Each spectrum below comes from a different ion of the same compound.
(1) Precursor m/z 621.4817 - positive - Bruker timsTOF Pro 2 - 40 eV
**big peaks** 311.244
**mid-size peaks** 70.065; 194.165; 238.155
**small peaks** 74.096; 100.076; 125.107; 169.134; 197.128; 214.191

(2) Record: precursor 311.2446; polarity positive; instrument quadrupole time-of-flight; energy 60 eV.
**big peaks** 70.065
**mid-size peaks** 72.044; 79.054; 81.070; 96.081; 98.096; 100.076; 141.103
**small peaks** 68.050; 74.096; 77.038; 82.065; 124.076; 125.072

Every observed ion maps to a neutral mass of 310.2372 from 621.4817 as [2M+H]+; 310.2373 from 311.2446 as [M+H]+.
1. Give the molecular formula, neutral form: C16H30N4O2
2. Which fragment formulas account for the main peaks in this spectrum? from the [2M+H]+ precursor, 311.244 C16H31N4O2+, 238.155 C12H20N3O2+, 194.165 C11H20N3+, 125.107 C7H13N2+, 70.065 C4H8N+
3. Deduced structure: CCN(CC)C(=O)N1CCCC(CNC(=O)C2CCCN2)C1
